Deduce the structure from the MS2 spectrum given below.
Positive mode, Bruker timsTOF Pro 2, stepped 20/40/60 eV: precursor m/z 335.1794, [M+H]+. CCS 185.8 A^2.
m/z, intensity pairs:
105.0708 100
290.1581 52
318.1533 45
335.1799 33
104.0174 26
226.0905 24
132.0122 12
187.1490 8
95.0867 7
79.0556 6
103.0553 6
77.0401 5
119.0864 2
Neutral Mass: 334.1715
Precursor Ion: C18H27N2O2S+
Fragments: 318.1533 C18H24NO2S+, 290.1581 C17H24NOS+, 226.0905 C11H16NO2S+, 105.0708 C8H9+, 104.0174 C3H6NOS+
Neutral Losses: H3N (ammonia) to 318.1533, CH3NO (formamide (or NH3 + CO)) to 290.1581
Diagnostic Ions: 77.0401 = phenyl
Formula: C18H26N2O2S
Rdbe: 7
Groups: amide, thioether, benzene ring
Smiles: C1(CNC(=O)CSCC(N)=O)(c2cccc(C)c2)CCCCC1
Name: 2-[(carbamoylmethyl)sulfanyl]-N-{[1-(3-methylphenyl)cyclohexyl]methyl}acetamide
